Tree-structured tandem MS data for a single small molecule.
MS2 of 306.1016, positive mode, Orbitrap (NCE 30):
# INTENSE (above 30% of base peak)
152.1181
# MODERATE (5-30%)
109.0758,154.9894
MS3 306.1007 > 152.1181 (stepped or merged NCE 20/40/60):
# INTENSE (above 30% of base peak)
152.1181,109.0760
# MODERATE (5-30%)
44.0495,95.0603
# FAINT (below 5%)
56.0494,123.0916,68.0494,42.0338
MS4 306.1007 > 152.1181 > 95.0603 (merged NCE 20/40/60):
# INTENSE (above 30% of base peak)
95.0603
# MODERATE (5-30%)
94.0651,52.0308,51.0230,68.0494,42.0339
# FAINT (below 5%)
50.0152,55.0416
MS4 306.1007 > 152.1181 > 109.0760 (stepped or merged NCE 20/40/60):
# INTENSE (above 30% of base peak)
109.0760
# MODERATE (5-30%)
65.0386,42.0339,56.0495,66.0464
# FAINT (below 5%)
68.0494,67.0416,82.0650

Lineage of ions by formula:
C15H17ClN3O2+ -(C7H3ClO2)-> C8H14N3+ -(C3H7N)-> C5H7N2+
C15H17ClN3O2+ -(C7H3ClO2)-> C8H14N3+ -(C2H5N)-> C6H9N2+
ADDUCT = [M+H]+
FORMULA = C15H16ClN3O2
SMILES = Cn1ncc2c1CCCN(C(=O)c1ccc(Cl)cc1O)C2
